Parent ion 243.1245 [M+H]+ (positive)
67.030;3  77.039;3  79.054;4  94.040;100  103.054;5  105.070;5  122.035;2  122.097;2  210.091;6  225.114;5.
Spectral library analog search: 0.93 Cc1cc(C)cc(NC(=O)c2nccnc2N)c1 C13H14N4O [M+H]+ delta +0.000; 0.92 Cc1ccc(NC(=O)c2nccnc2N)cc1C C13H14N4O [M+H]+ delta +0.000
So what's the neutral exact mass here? 242.1168
Elemental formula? C13H14N4O
Interpreted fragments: 225.114 C13H13N4+, 210.091 C12H10N4+, 105.070 C8H9+, 103.054 C8H7+, 94.040 C4H4N3+, 79.054 C6H7+
Which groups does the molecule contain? amide, benzene ring
Proposed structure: CCc1cccc(NC(=O)c2nccnc2N)c1
Which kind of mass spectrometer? Bruker timsTOF Pro 2
Collision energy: 40 eV
CCS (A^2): 164.2
